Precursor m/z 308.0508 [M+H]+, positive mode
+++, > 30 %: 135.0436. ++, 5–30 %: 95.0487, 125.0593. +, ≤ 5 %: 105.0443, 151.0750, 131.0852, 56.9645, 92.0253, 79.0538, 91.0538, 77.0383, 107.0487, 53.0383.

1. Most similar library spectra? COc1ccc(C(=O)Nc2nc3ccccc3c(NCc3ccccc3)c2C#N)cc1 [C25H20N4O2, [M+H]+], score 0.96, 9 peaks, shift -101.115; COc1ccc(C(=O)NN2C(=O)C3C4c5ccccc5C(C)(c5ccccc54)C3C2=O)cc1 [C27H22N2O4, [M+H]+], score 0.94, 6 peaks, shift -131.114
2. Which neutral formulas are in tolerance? C15H14ClNO2S (+0.5 ppm), C13H13N3O2S2 (-4.5 ppm), C10H14ClF4NOS (+4.7 ppm); 33 CHNOPSFCl formulas within 5 ppm
3. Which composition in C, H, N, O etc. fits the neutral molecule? C15H14ClNO2S
4. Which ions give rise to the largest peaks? 135.0436 C8H7O2+; 95.0487 C6H7O+
5. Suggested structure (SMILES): COc1ccc(C(=O)N2CCc3sc(Cl)cc3C2)cc1
6. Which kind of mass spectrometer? Orbitrap ID-X
7. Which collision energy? 60% (normalized)
